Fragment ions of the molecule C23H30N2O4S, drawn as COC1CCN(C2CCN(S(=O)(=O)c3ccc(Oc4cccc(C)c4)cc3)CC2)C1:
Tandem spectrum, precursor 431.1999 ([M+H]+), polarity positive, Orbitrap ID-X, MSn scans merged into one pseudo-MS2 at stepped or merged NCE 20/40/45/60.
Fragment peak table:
70.065:9[C4H8N+] 82.065:12[C5H8N+] 91.054:11[C7H7+] 102.091:9[C5H12NO+] 115.054:10 128.062:12 129.070:10 143.086:9[C11H11+] 153.070:13[C12H9+] 155.085:66[C12H11+] 168.057:14[C12H8O+] 199.075:30 201.091:12 211.087:41 247.042:100[C13H11O3S+] 431.199:60[C23H31N2O4S+]
